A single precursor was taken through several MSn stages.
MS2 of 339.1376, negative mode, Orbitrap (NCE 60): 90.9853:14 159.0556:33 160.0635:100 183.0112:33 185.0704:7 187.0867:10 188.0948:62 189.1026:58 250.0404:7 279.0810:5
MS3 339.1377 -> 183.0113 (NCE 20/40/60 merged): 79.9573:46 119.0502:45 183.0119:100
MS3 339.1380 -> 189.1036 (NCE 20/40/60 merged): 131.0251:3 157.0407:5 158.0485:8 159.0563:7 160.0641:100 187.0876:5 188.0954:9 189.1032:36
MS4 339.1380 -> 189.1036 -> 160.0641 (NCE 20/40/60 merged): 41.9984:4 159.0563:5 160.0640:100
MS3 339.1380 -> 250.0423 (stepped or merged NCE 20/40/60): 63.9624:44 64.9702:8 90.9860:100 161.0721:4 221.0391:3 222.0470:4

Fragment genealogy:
C16H23N2O4S- -(C8H16N2O)-> C8H7O3S-
C16H23N2O4S- -(C5H10O3S)-> C11H13N2O- -(C2H5)-> C9H8N2O-
C16H23N2O4S- -(C5H13O)-> C11H10N2O3S-
adduct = [M-H]-
formula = C16H24N2O4S
smiles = CCN1C(=O)CCc2cc(NS(=O)(=O)CCOC(C)C)ccc21
